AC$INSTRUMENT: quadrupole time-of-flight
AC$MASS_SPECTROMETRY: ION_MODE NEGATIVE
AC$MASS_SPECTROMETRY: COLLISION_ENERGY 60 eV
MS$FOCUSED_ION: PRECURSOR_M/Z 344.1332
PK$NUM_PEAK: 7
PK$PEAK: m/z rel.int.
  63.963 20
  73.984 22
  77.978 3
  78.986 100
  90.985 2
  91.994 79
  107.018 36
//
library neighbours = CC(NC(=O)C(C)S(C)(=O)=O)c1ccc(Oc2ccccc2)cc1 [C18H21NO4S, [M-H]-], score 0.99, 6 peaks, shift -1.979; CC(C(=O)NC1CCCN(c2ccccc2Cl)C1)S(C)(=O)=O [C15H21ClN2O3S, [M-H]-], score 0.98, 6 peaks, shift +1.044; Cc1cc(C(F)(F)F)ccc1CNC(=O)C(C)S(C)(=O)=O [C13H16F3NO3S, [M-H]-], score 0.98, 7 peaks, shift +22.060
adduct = [M-H]-
formula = C19H23NO3S
smiles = CC(C(=O)NC(CCc1ccccc1)c1ccccc1)S(C)(=O)=O
